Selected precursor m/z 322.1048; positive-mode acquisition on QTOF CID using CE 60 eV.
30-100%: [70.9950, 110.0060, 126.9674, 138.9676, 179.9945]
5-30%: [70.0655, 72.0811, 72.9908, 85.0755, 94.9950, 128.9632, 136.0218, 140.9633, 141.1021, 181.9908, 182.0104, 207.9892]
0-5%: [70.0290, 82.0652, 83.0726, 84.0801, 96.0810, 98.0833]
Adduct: [M+H]+
Formula: C15H19N3OS2
Smiles: Cc1nc(-c2ccsc2)sc1C(=O)N1CCN(C)CC1C
Name: 2,4-dimethyl-1-[4-methyl-2-(thiophen-3-yl)-1,3-thiazole-5-carbonyl]piperazine
